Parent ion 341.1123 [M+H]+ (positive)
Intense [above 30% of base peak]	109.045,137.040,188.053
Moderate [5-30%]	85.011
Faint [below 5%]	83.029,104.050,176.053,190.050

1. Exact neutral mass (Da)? 340.1046
2. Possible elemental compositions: C19H17FN2OS (+1.4 ppm), C11H18F6N2OS (+1.8 ppm), C19H12N6O (-6.6 ppm), C12H22FN2O4PS (+8.3 ppm), C9H21N6O4PS (-9.5 ppm); 86 CHNOPSFCl formulas within 10 ppm
3. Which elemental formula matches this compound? C19H17FN2OS
4. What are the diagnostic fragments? 109.045 = fluorobenzyl
5. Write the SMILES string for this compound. Cc1cc(F)cc(C(=O)NCCc2csc(-c3ccccc3)n2)c1
6. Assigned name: 3-fluoro-5-methyl-N-[2-(2-phenyl-1,3-thiazol-4-yl)ethyl]benzamide
7. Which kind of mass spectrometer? Bruker timsTOF Pro 2
8. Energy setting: 40 eV
9. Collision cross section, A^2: 180.9
